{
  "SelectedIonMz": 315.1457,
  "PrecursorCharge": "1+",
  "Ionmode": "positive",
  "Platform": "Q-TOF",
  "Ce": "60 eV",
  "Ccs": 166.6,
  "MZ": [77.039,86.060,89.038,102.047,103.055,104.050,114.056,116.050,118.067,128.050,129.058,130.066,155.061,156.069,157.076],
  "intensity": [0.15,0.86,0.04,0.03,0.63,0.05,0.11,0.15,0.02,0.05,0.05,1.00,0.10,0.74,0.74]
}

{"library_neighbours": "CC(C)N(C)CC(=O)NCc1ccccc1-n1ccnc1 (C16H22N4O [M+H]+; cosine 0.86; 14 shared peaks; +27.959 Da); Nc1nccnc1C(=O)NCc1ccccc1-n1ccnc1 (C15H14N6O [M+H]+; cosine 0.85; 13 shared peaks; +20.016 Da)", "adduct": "[M+H]+", "formula": "C16H18N4O3", "precursor_ion": "C16H19N4O3+", "smiles": "O=C(CN1CCOCC1=O)NCc1ccccc1-n1ccnc1"}
